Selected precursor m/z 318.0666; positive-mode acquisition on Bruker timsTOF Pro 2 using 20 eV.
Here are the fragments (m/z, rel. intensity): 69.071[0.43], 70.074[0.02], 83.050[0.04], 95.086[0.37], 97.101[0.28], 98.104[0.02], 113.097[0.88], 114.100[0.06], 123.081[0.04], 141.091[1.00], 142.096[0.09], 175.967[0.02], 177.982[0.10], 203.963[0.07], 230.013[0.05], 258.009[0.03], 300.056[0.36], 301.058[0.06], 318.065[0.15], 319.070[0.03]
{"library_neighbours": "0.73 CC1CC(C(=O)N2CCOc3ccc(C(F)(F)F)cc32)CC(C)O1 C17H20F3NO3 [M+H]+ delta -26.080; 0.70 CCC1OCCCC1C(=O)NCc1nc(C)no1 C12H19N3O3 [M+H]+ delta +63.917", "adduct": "[M+H]+", "neutral_mass": "317.0585", "candidate_formulas": "C7H17Cl2N7OS (+0.3 ppm), C14H17Cl2NO3 (+2.4 ppm), C9H17ClFN3O4S (-6.0 ppm); 66 CHNOPSFCl formulas within 10 ppm", "formula": "C14H17Cl2NO3", "smiles": "CC1CC(C(=O)Nc2cc(Cl)cc(Cl)c2O)CC(C)O1"}
